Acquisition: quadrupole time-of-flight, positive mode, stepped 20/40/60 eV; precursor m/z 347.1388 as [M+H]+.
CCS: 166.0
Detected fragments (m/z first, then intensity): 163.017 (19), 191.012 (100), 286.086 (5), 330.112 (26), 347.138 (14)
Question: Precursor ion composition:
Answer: C16H19F4N2O2+
Question: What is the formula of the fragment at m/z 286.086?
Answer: C14H12F4NO+
Question: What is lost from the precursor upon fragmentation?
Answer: H3N (ammonia) to 330.112
Question: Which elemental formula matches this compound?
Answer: C16H18F4N2O2
Question: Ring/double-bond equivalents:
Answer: 7
Question: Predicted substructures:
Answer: amide, benzene ring, trifluoromethyl, aryl fluoride
Question: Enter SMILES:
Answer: C1(CC(N)=O)CCCN(C(=O)c2c(F)cccc2C(F)(F)F)CC1
